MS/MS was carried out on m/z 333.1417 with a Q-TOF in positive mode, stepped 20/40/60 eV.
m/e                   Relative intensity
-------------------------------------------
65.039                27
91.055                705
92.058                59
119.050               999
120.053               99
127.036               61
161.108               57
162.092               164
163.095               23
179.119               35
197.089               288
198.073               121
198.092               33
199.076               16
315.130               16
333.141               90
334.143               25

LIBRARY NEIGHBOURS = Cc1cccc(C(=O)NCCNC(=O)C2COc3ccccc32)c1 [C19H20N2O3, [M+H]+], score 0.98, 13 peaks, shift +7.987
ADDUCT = [M+H]+
FORMULA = C18H18F2N2O2
DIAGNOSTIC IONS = 91.055 = benzyl/tropylium
SMILES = Cc1cccc(C(=O)NCCNC(=O)Cc2cc(F)ccc2F)c1
